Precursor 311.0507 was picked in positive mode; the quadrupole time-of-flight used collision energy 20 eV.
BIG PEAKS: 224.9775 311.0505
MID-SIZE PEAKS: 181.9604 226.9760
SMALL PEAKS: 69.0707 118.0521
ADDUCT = [M+H]+
FORMULA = C12H15BrN4O
GROUPS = alcohol, benzene ring, aryl bromide
SMILES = n1c(-c2ccc(Br)cc2)nnn1CCC(C)(C)O
NAME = 4-[5-(4-bromophenyl)-2H-1,2,3,4-tetrazol-2-yl]-2-methylbutan-2-ol
